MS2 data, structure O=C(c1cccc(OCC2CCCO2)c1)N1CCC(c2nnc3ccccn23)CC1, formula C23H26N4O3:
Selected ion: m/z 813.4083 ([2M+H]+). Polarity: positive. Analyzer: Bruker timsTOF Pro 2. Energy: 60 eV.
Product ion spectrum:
strong (>30%): 205.086 [C12H13O3+] 407.209 [C23H27N4O3+]
medium (5-30%): 121.029 [C7H5O2+] 201.114 [C11H13N4+]
weak (<5%): 122.033
